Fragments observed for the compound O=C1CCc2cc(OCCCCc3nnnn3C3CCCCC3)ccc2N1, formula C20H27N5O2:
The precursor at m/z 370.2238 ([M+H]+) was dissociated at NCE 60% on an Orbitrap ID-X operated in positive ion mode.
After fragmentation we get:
**abundant (>30%)** 55.018 [C3H3O+], 55.029, 55.054 [C4H7+], 125.082 [C5H9N4+], 164.070 [C9H10NO2+]
**less abundant (5-30%)** 69.044, 82.065, 98.084, 134.060 [C8H8NO+], 146.060 [C9H8NO+], 160.076 [C10H10NO+], 174.091 [C11H12NO+]
